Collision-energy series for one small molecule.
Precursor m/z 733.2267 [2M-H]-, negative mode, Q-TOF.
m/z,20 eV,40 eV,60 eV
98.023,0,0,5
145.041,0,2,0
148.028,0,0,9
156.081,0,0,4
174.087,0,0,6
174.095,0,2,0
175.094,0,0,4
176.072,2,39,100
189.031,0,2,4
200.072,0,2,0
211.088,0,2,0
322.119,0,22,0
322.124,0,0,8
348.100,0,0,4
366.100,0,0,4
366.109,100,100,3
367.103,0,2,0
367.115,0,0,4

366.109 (C19H16N3O5-) is most intense at low collision energy but is overtaken by 176.072 (C10H10NO2-) at high collision energy.
Q: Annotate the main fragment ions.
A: 366.109 C19H16N3O5-, 322.119 C18H16N3O3-, 176.072 C10H10NO2-
Q: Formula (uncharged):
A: C19H17N3O5
Q: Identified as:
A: 2-{3-[3-(furan-2-yl)-1,2,4-oxadiazol-5-yl]propanoyl}-1,2,3,4-tetrahydroisoquinoline-3-carboxylic acid
Q: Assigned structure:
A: O=C(O)C1Cc2ccccc2CN1C(=O)CCc1nc(-c2ccco2)no1
